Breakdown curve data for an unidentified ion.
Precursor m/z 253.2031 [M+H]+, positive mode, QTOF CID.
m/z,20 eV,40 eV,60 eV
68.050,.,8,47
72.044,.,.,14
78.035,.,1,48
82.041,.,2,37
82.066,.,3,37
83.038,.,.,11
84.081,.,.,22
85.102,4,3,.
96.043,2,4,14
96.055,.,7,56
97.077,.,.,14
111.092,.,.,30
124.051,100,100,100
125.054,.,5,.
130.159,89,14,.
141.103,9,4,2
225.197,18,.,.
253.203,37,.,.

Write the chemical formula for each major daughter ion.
130.159 C8H20N+; 124.051 C5H6N3O+; 96.055 C4H6N3+; 96.043 C5H6NO+; 84.081 C5H10N+; 82.066 C5H8N+; 82.041 C3H4N3+; 78.035 C5H4N+
Provide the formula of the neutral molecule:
C13H24N4O
Any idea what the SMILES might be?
CCC(CC)CN(CC)C(=O)CCc1c[nH]nn1
